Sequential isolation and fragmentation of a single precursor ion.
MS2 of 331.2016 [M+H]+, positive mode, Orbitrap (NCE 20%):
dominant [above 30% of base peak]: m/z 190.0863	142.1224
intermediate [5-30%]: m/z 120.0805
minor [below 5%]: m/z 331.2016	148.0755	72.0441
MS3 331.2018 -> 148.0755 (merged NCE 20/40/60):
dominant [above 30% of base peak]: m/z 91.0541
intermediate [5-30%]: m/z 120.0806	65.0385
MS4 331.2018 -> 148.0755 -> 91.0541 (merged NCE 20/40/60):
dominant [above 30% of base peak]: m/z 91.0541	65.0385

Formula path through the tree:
C19H27N2O3+ -(C10H17NO2)-> C9H10NO+ -(C2H3NO)-> C7H7+
Question: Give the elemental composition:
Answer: C19H26N2O3
Question: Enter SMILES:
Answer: O=C(Cc1ccccc1)NCCC(=O)N1CCOC2CCCCC21
